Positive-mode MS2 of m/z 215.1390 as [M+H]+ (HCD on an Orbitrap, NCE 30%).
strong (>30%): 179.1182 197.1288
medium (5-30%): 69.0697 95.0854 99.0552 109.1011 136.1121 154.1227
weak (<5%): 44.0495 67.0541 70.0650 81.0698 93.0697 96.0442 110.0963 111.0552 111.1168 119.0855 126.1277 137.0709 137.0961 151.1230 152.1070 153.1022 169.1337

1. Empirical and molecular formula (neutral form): C10H18N2O3
2. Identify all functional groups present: carboxylic acid; urea
3. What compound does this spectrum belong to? d-Desthiobiotin
4. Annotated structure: CC1NC(=O)NC1CCCCCC(=O)O
5. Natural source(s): Escherichia coli
